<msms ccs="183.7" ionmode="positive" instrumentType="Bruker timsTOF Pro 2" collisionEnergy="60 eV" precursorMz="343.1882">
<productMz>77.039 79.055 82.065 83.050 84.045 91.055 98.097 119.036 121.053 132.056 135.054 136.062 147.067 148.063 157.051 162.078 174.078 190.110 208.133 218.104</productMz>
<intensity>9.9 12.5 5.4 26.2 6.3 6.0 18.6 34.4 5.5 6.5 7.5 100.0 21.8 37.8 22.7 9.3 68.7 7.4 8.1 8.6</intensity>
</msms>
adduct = [M+H]+
neutral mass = 342.1804
formula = C17H22N6O2
fragments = 174.078 C8H8N5+; 157.051 C8H5N4+; 148.063 C6H6N5+; 147.067 C7H7N4+; 136.062 C5H6N5+; 119.036 C5H3N4+; 98.097 C6H12N+; 83.050 C5H7O+
diagnostic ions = 136.062 = protonated adenine
smiles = c12ncnc(N)c1ncn2CC1CCC(C(=O)N(C2CC2)C2CC2)O1
